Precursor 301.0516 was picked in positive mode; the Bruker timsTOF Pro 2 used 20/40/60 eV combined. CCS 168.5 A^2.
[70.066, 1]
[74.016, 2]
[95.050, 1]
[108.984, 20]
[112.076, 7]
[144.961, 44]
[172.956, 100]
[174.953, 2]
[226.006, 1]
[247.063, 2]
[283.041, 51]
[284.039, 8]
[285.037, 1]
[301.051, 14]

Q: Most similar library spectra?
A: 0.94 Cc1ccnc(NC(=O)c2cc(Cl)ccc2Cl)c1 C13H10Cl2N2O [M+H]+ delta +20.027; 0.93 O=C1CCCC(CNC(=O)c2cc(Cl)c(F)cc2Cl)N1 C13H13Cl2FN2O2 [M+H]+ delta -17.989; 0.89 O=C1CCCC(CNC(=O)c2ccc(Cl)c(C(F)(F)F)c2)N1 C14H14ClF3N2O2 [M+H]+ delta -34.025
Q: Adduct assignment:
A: [M+H]+
Q: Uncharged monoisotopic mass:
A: 300.0432
Q: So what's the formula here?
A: C13H14Cl2N2O2
Q: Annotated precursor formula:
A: C13H15Cl2N2O2+
Q: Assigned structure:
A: O=C1CCCC(CNC(=O)c2cccc(Cl)c2Cl)N1
